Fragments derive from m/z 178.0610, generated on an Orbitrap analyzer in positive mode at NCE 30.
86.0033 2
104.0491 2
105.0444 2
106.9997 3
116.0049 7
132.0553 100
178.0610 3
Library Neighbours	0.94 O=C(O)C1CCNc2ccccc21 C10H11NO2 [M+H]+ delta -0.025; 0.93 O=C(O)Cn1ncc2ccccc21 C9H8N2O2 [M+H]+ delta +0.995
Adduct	[M+H]+
Formula	C8H7N3O2
Fragments	132.0553 C7H6N3+
Neutral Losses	CH2O2 (formic acid (or H2O + CO)) to 132.0553
Smiles	c1ccc2cnn(CC(=O)O)c2n1
